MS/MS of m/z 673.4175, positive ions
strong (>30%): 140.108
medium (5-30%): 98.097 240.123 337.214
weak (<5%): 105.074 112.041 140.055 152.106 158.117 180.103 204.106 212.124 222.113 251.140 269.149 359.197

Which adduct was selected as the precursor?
[2M+H]+
What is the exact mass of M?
336.2049
What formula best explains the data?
C18H28N2O4
Formula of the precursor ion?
C36H57N4O8+
Which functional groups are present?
carboxylic acid, amide, lactam, piperidine
Which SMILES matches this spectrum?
O=C(O)CCC1CCCCN1C(=O)C1CC(=O)N(C2CCCC2)C1
MS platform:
Bruker timsTOF Pro 2
Which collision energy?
60 eV
CCS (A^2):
255.2
